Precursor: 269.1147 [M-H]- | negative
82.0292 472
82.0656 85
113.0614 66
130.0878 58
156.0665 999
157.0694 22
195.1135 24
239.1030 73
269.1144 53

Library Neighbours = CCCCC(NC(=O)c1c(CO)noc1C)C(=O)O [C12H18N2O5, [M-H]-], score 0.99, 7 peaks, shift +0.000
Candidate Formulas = C12H18N2O5 (+1.5 ppm), C11H23ClO5 (-5.3 ppm), C12H18F4O2 (-8.6 ppm); 21 CHNOPSFCl formulas within 10 ppm
Formula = C12H18N2O5
Precursor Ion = C12H17N2O5-
Smiles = c1(CO)noc(C)c1C(=O)NC(CC(C)C)C(=O)O
Instrument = Bruker timsTOF Pro 2
Collision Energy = stepped 20/40/60 eV
Ccs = 162.0
